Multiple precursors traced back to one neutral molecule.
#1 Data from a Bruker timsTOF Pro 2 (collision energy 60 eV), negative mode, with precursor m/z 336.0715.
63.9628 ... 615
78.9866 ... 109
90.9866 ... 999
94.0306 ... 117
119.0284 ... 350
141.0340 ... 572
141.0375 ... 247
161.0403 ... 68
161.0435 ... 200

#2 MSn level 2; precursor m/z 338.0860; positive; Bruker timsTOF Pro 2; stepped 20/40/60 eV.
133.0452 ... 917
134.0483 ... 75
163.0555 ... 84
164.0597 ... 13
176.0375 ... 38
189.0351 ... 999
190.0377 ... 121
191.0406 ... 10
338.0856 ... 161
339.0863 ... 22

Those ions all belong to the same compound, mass 337.0788 from 336.0715 as [M-H]-, 337.0787 from 338.0860 as [M+H]+.
From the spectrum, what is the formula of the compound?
C16H16FNO4S
Major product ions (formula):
from the [M+H]+ precursor, 189.0351 C11H6FO2+, 176.0375 C6H10NO3S+, 163.0555 C10H8FO+, 133.0452 C9H6F+
Report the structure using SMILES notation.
O=C(NCC1CCS(=O)(=O)C1)c1ccc(-c2ccc(F)cc2)o1
